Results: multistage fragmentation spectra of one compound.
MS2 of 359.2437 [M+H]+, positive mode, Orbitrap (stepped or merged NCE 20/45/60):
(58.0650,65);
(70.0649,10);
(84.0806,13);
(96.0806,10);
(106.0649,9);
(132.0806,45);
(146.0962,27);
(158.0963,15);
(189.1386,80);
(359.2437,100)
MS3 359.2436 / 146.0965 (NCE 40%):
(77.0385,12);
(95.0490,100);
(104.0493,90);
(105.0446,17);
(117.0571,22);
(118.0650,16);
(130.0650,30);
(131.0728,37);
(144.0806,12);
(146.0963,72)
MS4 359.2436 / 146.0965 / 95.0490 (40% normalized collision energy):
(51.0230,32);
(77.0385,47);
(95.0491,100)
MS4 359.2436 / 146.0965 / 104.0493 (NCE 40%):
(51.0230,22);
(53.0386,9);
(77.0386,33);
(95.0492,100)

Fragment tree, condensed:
C20H31N4O2+, minus C10H19N3O2 gives C10H12N+, minus C3H6 gives C7H6N+
Q: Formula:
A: C20H30N4O2
Q: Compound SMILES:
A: CC(=O)NC1CCCN(C(=O)CN2CCCN(c3ccccc3)CC2)C1
